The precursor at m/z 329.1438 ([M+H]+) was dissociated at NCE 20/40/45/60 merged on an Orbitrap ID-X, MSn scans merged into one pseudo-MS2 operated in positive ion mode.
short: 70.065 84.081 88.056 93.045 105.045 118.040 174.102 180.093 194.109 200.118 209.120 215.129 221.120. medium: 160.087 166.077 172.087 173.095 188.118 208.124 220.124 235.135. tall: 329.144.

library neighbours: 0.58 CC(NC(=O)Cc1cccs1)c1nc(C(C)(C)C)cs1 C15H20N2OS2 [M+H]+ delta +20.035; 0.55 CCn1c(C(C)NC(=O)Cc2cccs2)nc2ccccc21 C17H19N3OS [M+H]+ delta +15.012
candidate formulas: C12H23F2N2O4P (+0.5 ppm), C14H21FN4O2S (-1.2 ppm), C15H25N2O2PS (-2.8 ppm); 22 CHNOPSFCl formulas within 5 ppm
formula: C14H21FN4O2S
smiles: CN(C1CCN(c2ncnc(C3CC3)c2F)CC1)S(C)(=O)=O
name: N-[1-(6-cyclopropyl-5-fluoropyrimidin-4-yl)piperidin-4-yl]-N-methylmethanesulfonamide
